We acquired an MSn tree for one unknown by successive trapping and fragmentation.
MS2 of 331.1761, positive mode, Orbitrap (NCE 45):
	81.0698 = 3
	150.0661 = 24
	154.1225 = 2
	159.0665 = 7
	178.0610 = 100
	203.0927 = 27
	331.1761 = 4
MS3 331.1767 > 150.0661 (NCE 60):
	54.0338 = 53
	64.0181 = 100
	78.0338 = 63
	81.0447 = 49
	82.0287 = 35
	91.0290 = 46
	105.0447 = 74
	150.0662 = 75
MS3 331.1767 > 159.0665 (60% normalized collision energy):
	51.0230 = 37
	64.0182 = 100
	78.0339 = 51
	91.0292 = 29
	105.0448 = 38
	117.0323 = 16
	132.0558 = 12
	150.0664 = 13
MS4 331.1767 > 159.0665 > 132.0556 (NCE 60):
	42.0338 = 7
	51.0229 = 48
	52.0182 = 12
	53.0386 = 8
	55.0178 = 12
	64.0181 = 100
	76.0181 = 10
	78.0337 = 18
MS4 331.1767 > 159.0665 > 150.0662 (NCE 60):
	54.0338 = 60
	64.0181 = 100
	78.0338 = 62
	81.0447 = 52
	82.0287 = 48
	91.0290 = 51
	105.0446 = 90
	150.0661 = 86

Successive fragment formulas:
C17H23N4O3+ -(C9H16O3)-> C8H7N4+ -(CHN)-> C7H6N3+
Q: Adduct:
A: [M+H]+
Q: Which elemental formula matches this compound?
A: C17H22N4O3
Q: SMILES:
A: Cn1cnc2c(C(=O)N3CCOCC4(CCOCC4)C3)ccnc21
